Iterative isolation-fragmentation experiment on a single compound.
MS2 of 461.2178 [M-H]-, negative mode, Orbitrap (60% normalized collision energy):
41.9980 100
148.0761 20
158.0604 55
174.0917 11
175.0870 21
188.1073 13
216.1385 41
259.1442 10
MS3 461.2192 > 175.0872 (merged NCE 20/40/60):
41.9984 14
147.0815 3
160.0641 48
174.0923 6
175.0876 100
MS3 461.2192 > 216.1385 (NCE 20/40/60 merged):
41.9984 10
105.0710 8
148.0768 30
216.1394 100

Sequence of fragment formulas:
C26H29N4O4- -(C16H18N2O3)-> C10H11N2O-
C26H29N4O4- -(C12H11N3O3)-> C14H18NO-
formula	C26H30N4O4
smiles	Cc1cc(C)cc(C(=O)N2CCCC(C(=O)NCc3cccc(C4(C)NC(=O)NC4=O)c3)C2)c1
